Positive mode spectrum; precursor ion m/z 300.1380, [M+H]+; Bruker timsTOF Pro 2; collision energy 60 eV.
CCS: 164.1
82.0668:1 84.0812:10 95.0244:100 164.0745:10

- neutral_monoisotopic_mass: 299.1304
- Determine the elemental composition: C13H21N3O3S
- Can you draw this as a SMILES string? CC(C)n1nccc1C(=O)N1CCC(CS(C)(=O)=O)C1
